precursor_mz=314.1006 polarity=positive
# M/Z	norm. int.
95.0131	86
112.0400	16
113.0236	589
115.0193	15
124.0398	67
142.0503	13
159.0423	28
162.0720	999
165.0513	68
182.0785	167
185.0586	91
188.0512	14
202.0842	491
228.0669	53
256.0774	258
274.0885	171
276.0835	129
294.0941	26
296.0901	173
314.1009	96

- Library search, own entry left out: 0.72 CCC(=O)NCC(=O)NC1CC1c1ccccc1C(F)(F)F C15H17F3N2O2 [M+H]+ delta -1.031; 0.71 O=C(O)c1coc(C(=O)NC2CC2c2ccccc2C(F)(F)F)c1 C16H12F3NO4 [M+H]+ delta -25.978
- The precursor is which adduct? [M+H]+
- Exact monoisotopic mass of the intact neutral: 313.0926
- Candidate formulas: C10H18ClF2N5S (-2.0 ppm), C15H14F3NO3 (+2.4 ppm), C13H16F5NS (+3.1 ppm), C12H15N3O7 (+7.4 ppm), C18H11N5O (-9.7 ppm); 52 CHNOPSFCl formulas within 10 ppm
- What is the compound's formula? C15H14F3NO3
- Rings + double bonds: 8
- What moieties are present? carboxylic acid; amide; benzene ring; trifluoromethyl
- Any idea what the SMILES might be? O=C(O)C1(C(=O)NC2CC2c2ccccc2C(F)(F)F)CC1
- Exam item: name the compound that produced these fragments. 1-({2-[2-(trifluoromethyl)phenyl]cyclopropyl}carbamoyl)cyclopropane-1-carboxylic acid
- MS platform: Bruker timsTOF Pro 2
- Which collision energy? 20 eV
- Collision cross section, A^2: 163.8
